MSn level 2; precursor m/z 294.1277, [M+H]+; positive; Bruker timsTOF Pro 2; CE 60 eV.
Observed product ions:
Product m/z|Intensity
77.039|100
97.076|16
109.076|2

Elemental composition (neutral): C14H19N3O2S. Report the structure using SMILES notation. Cc1cc(C)n(C(C)CNS(=O)(=O)c2ccccc2)n1. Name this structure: N-[2-(3,5-dimethyl-1H-pyrazol-1-yl)propyl]benzenesulfonamide.
